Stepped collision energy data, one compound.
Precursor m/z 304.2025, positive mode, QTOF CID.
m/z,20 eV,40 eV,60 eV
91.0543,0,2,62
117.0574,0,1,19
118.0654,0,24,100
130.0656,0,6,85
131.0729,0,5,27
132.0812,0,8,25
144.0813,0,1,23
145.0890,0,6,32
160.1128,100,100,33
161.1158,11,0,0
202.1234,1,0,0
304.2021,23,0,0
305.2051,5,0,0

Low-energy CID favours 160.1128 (C11H14N+), whereas high-energy CID favours 118.0654 (C8H8N+).
{"adduct": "[M+H]+", "fragments": "160.1128 C11H14N+; 145.0890 C10H11N+; 144.0813 C10H10N+; 132.0812 C9H10N+; 131.0729 C9H9N+; 130.0656 C9H8N+; 118.0654 C8H8N+; 117.0574 C8H7N+", "formula": "C17H25N3O2", "smiles": "CCNC(=O)CNC(=O)CCN1c2ccccc2CCC1C", "name": "N-[(ethylcarbamoyl)methyl]-3-(2-methyl-1,2,3,4-tetrahydroquinolin-1-yl)propanamide"}
